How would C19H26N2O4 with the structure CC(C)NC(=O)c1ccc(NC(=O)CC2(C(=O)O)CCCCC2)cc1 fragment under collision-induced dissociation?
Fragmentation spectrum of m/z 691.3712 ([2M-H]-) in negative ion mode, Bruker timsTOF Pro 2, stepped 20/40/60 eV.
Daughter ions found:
Intense, over 30%: 345.1836,177.1033
Moderate, 5 to 30%: 167.0711
Faint, up to 5%: 327.1718,92.0504
